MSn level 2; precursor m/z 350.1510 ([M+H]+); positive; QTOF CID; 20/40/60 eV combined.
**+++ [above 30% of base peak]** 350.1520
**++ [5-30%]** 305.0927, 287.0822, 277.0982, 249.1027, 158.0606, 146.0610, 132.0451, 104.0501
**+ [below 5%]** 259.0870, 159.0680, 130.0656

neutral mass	349.1426
precursor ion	C20H20N3O3+
fragments	305.0927 C18H13N2O3+, 146.0610 C9H8NO+, 132.0451 C8H6NO+
neutral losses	C2H7N (dimethylamine or ethylamine) to 305.0927
formula	C20H19N3O3
rdbe	13
groups	amide; benzene ring; pyridine
name	N,N-dimethyl-3-[2-(4-oxo-1,4-dihydroquinolin-1-yl)acetamido]benzamide
smiles	CN(C)C(=O)c1cccc(NC(=O)Cn2ccc(=O)c3ccccc32)c1
